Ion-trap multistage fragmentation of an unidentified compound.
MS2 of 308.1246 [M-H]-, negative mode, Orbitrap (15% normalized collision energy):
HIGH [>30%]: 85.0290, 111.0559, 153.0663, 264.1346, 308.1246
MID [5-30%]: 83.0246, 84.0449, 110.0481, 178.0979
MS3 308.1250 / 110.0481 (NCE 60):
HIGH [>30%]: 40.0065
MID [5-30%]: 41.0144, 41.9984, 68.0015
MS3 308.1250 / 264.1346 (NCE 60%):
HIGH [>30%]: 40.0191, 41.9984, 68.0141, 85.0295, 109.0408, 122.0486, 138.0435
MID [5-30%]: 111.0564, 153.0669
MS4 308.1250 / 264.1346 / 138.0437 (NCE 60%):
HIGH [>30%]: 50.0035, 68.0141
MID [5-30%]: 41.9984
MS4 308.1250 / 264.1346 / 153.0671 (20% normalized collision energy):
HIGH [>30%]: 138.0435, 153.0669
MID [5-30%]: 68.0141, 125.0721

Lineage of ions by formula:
C14H18N3O5-, minus C9H12NO4 gives C5H6N2O-
C14H18N3O5-, minus CO2 gives C13H18N3O3-, minus C7H12NO gives C6H6N2O2-
C14H18N3O5-, minus CO2 gives C13H18N3O3-, minus C6H9NO gives C7H9N2O2-
Molecular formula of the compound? C14H19N3O5. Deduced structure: CC(C)c1nc(C2CN(C(=O)C3(C(=O)O)CC3)CCO2)no1.
